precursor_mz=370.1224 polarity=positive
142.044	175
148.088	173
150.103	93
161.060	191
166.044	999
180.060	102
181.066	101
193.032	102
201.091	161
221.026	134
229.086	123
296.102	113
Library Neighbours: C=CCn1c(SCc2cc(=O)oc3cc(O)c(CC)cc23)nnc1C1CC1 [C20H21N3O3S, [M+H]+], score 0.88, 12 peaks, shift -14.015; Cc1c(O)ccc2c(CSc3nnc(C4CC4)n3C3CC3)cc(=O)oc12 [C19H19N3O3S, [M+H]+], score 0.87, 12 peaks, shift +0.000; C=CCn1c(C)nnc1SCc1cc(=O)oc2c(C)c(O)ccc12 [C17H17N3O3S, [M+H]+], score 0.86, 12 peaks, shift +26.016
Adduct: [M+H]+
Neutral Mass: 369.1147
Candidate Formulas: C19H16F5NO (-0.2 ppm), C19H19N3O3S (+1.1 ppm), C13H21F2N3O5S (-5.1 ppm), C17H16FN7S (-5.6 ppm), C16H23N3O3S2 (-8.0 ppm); 104 CHNOPSFCl formulas within 10 ppm
Formula: C19H19N3O3S
Fragments: 166.044 C7H8N3S+; 161.060 C10H9O2+; 142.044 C5H8N3S+
Smiles: C=CCn1c(SCc2cc(=O)oc3c(C)c(O)ccc23)nnc1C1CC1
Instrument: Bruker timsTOF Pro 2
Collision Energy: 40 eV
Ccs: 180.2
